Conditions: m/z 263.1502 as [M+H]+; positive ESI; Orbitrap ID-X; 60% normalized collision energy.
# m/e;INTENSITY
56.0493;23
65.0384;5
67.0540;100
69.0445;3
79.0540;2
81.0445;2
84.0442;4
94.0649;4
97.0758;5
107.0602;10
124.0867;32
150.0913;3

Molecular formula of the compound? C13H18N4O2
Please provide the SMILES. CC(Cn1cccn1)(NC(=O)C1CC=CC1)C(N)=O
